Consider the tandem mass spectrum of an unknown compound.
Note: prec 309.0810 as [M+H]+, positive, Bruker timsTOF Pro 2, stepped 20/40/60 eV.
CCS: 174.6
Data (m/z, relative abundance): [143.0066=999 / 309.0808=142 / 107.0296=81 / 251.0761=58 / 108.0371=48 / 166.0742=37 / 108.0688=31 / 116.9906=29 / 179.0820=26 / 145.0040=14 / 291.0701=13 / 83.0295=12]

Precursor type [M+H]+; M(neutral) = 309.0810 - 1.0073 = 308.0737 Da.
65 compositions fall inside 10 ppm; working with C15H14ClFN2O2 (+3.1 ppm; RDBE 9).
Annotated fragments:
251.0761 C13H13ClFN2+, loss of C2H2O2
166.0742 C8H10N2O2+, loss of C7H5ClF
143.0066 C7H5ClF+, loss of C8H10N2O2
108.0371 C7H5F+, loss of C8H10ClN2O2
107.0296 C7H4F+, loss of C8H11ClN2O2
Substructure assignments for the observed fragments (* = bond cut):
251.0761 *Nc1cccc(NCc2ccc(Cl)c(F)c2)c1
166.0742 *Nc1cccc(NC(=O)CO)c1
143.0066 *Cc1ccc(Cl)c(F)c1
108.0371 *Cc1ccc(*)c(F)c1
The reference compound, O=C(CO)Nc1cccc(NCc2ccc(Cl)c(F)c2)c1, has the formula C15H14ClFN2O2.
